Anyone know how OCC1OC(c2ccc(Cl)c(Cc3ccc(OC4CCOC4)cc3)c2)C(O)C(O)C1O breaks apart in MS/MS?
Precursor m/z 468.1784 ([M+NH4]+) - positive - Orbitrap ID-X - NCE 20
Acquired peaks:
(71.0488 : 100) C4H7O+
(85.0280 : 8) C4H5O2+
(167.0258 : 4) C9H8ClO+
(177.0908 : 9) C11H13O2+
(191.0257 : 14) C11H8ClO+
(235.0525 : 4) C13H12ClO2+
(251.0450 : 5)
(287.0837 : 6) C17H16ClO2+
(355.1091 : 16) C21H20ClO3+
(367.1092 : 9) C22H20ClO3+
(373.1195 : 5) C21H22ClO4+
(379.1099 : 4) C23H20ClO3+
(397.1208 : 7) C23H22ClO4+
